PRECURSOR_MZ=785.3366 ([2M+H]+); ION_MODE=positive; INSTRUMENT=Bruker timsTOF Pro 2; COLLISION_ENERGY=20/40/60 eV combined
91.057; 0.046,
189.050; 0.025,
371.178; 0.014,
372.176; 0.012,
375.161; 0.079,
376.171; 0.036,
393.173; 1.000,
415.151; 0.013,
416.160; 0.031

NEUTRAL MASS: 392.1649
FORMULA: C22H21FN4O2
GROUPS: amide, lactam, benzene ring, pyrazole, aryl fluoride
SMILES: O=C(NC1CCCN(Cc2ccccc2)C1=O)c1ccn(-c2ccccc2F)n1
NAME: N-(1-benzyl-2-oxopiperidin-3-yl)-1-(2-fluorophenyl)-1H-pyrazole-3-carboxamide
